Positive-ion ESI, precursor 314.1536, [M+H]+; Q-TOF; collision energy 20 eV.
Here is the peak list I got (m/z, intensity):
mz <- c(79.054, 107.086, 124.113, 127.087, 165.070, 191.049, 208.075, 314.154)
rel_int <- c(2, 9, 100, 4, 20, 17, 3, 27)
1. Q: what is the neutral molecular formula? C14H23N3O3S
2. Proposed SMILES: C1(NC(=O)NCCN2CCCS2(=O)=O)C2C3CCC(C3)C12
3. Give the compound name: 1-[2-(1,1-dioxo-1lambda6,2-thiazolidin-2-yl)ethyl]-3-{tricyclo[3.2.1.0,2,4]octan-3-yl}urea
